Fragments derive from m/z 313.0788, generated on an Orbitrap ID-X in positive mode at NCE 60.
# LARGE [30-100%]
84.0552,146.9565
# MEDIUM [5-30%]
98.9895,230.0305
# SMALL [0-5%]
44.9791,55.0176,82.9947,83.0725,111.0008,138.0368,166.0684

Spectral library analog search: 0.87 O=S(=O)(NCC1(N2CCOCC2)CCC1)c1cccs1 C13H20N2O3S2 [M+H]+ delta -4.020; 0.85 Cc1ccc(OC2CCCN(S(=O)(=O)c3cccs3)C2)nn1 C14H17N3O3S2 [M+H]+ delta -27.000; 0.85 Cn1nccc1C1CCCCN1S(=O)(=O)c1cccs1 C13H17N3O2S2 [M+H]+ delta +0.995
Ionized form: [M+H]+
Candidate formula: C12H16N4O2S2
Major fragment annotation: 230.0305 C9H12NO2S2+; 146.9565 C4H3O2S2+; 84.0552 C3H6N3+
Present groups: sulfonamide; piperidine; thiophene
2D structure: C1CCCC(c2nncn2C)N1S(=O)(=O)c1cccs1
Library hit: 2-(4-METHYL-4H-1,2,4-TRIAZOL-3-YL)-1-(THIOPHENE-2-SULFONYL)PIPERIDINE
